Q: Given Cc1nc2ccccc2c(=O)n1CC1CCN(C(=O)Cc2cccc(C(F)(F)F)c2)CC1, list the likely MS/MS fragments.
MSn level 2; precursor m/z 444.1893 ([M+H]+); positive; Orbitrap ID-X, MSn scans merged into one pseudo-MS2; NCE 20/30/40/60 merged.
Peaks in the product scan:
-----
69.0697 | 0.04 <C5H9+>
70.0650 | 0.04 <C4H8N+>
98.0963 | 1.00 <C6H12N+>
109.0447 | 0.04 <C7H6F+>
159.0415 | 0.14 <C8H6F3+>
161.0709 | 0.24 <C9H9N2O+>
284.1259 | 0.38 <C15H17F3NO+>
444.1891 | 0.45 <C24H25F3N3O2+>
-----
